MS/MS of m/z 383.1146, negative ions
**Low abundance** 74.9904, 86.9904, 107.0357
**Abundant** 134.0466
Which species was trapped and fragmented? [M-H]-. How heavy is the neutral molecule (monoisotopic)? 384.1216. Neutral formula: C14H20N6O5S. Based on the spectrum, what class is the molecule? 5-deoxyribonucleosides / 5-deoxy-5-thionucleosides. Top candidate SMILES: Nc1ncnc2c1ncn2C1OC(CSCCC(N)C(=O)O)C(O)C1O. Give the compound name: S-adenosylhomocysteine. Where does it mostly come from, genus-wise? Homo. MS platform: Orbitrap ID-X. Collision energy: 60% (normalized).
